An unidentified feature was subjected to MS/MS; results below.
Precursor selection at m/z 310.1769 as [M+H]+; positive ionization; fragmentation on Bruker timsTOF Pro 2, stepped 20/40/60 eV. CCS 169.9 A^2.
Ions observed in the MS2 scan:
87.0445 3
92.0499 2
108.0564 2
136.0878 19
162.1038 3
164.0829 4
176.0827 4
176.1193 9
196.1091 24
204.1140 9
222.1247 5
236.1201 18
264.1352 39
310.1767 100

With [M+H]+ as the ion type, we get M = 310.1769 - 1.0073 = 309.1696.
Tolerance 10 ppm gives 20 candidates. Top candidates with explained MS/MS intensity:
C12H24FN3O5 -1.2 ppm, 85%
C15H23N3O4 +2.5 ppm, 87%
C13H28NO5P -2.9 ppm, 85%
C14H28ClNO4 -3.4 ppm, 85%
C15H23F4NO -6.3 ppm, 86%
C15H23F4NO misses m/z 164.0829; C15H23N3O4 gets it as C8H10N3O+.
Selected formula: C15H23N3O4 (error +2.5 ppm, RDBE 6).
Product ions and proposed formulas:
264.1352 C13H18N3O3+, loss of ethanol (C2H6O)
204.1140 C11H14N3O+, loss of C4H10O3
196.1091 C9H14N3O2+, loss of C6H10O2
176.1193 C10H14N3+, loss of C5H10O4
136.0878 C7H10N3+, loss of C8H14O4
Substructures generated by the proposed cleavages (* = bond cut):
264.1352 *C1(c2nnc3n2CCC(C(=O)OC)CC3)CCOC1
204.1140 *C1CCc2nnc(C3(*)CCOC3)n2CC1
196.1091 *c1nnc2n1CCC(C(=O)OC)CC2
136.0878 *c1nnc2n1CCC(*)CC2
Thus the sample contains methyl 3-(3-ethoxyoxolan-3-yl)-5H,6H,7H,8H,9H-[1,2,4]triazolo[4,3-a]azepine-7-carboxylate (C15H23N3O4), drawn as CCOC1(c2nnc3n2CCC(C(=O)OC)CC3)CCOC1.
